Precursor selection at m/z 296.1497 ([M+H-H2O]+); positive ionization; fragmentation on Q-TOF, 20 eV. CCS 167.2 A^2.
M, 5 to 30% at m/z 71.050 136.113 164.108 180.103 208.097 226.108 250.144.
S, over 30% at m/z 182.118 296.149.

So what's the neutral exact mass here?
313.1525
Formula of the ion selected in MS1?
C15H22NO5+
Peak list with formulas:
250.144 C14H20NO3+, 226.108 C11H16NO4+, 208.097 C11H14NO3+, 182.118 C10H16NO2+, 180.103 C10H14NO2+, 164.108 C10H14NO+, 136.113 C9H14N+, 71.050 C4H7O+
Peak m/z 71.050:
C4H7O+
Neutral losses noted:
CH2O2 (formic acid (or H2O + CO)) to 250.144, C4H8O2 (C4H8O2) to 208.097
Molecular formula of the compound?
C15H23NO6
How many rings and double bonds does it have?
5
What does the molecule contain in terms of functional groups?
carboxylic acid; alcohol; carbamate; piperidine
What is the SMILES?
C1CC(OC(=O)N2CCCC(O)(C3(C(=O)O)CCC3)C2)CO1
